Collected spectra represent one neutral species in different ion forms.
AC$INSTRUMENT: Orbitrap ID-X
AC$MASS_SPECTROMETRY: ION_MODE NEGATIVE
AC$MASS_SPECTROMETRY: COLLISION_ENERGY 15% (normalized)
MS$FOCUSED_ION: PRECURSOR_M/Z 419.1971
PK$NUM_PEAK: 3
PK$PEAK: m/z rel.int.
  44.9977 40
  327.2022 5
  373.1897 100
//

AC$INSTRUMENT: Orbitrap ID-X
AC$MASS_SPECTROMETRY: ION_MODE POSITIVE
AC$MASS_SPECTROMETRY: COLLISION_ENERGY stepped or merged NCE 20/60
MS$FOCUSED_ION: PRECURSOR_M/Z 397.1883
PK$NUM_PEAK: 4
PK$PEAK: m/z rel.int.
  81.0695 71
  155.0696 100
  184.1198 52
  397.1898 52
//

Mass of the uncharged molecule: 374.1989 from 419.1971 as [M+HCOO]-, 374.1991 from 397.1883 as [M+Na]+.
Top-ranked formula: C16H30N4O4S
What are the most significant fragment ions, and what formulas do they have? from the [M+Na]+ precursor, 184.1198 C9H16N2O2+; 155.0696 C8H11O3+; 81.0695 C6H9+
Resolved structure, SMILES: NCCOCCOCCNC(=O)CCCCC1SCC2NC(=O)NC21
